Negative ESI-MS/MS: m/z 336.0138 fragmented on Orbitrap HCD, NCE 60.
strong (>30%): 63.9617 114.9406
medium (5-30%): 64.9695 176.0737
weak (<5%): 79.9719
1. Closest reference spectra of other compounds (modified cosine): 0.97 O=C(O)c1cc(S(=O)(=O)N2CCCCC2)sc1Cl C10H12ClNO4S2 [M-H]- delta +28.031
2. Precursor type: [M-H]-
3. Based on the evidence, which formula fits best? C12H16ClNO4S2
4. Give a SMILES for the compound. CC1CC(C)CN(S(=O)(=O)c2cc(C(=O)O)c(Cl)s2)C1
